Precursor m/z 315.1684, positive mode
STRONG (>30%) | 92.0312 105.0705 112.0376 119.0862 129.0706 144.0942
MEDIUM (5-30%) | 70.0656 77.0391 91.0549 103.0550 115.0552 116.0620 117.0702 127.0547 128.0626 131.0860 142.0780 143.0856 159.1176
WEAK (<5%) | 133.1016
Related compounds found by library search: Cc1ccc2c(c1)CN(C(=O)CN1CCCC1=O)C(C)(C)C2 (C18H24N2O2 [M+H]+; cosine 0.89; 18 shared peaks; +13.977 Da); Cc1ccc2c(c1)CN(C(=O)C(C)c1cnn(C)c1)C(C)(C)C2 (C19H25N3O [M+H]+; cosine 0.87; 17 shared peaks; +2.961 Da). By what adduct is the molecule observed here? [M+H]+. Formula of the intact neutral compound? C16H21F3N2O. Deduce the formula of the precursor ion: C16H22F3N2O+. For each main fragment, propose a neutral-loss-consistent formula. 131.0860 C10H11+; 128.0626 C10H8+; 117.0702 C9H9+; 112.0376 C3H5F3N+; 92.0312 C3H4F2N+. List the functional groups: amide, secondary amine, benzene ring, pyrrolidine, trifluoromethyl. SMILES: Cc1ccc(C)c(C2CCCN2C(=O)CNCC(F)(F)F)c1. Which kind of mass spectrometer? Bruker timsTOF Pro 2. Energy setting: 60 eV. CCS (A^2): 168.2.
